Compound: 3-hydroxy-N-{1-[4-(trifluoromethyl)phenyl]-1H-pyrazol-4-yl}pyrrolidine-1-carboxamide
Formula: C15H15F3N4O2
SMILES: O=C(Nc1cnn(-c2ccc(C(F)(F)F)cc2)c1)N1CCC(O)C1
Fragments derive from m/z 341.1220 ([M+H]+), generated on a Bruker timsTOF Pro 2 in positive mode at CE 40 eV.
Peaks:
70.065|727 C4H8N+
86.023|216 C3H4NO2+
88.076|250 C4H10NO+
114.055|417 C5H8NO2+
172.038|140
211.048|216 C10H6F3N2+
226.058|125 C10H7F3N3+
254.054|999 C11H7F3N3O+
